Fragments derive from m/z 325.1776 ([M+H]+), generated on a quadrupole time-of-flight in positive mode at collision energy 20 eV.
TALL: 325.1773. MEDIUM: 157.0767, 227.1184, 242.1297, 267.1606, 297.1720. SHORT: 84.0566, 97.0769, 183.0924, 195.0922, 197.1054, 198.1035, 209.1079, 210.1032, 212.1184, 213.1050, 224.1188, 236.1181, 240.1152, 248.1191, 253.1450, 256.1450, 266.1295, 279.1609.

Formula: C17H20N6O
Smiles: Cn1nncc1CNC1CCOC1c1ccnn1-c1ccccc1
